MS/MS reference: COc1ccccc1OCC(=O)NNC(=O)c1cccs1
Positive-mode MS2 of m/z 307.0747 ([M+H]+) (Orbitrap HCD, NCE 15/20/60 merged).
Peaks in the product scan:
M/Z: 85.010, 110.990, 122.036, 125.059, 137.060, 155.027, 307.075
Height: 5, 100, 9, 5, 3, 50, 7
